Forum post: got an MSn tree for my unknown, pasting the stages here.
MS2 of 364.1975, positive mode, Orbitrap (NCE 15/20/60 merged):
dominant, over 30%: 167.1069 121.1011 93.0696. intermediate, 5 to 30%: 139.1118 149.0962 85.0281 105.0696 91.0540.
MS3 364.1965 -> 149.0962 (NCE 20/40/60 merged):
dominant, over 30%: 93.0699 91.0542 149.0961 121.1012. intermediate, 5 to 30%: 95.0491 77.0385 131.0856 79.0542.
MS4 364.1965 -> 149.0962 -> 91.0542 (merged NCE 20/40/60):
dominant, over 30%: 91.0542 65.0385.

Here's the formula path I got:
C16H30NO8+ -(C6H17NO7)-> C10H13O+ -(C3H6O)-> C7H7+
adduct: [M+NH4]+
formula: C16H26O8
class: Lipids and lipid-like molecules > Prenol lipids > Terpene glycosides
smiles: OC1C(CO)OC(OC(=O)C(C)=CCCC(C)=CCO)C(O)C1O
name: [(2S,3R,4S,5S,6R)-3,4,5-trihydroxy-6-(hydroxymethyl)oxan-2-yl] (2E,6E)-8-hydroxy-2,6-dimethylocta-2,6-dienoate
